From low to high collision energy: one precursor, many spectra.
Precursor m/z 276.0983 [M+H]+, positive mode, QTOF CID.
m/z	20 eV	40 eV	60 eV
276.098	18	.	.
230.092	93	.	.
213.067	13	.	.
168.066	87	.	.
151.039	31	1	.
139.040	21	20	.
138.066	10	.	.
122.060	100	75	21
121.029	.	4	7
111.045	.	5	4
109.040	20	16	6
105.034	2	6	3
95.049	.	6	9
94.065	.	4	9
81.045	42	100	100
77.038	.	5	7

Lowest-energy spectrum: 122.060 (C7H8NO+) on top. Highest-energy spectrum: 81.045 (C4H5N2+) on top.
Assigned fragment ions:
230.092 C12H12N3O2+, 213.067 C12H9N2O2+, 168.066 C8H10NO3+, 151.039 C8H7O3+, 139.040 C7H7O3+, 138.066 C6H8N3O+, 122.060 C7H8NO+, 109.040 C5H5N2O+
Predicted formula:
C13H13N3O4
Assigned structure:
c12occc1C(C(=O)O)N(C(=O)Cc1ccn[nH]1)CC2
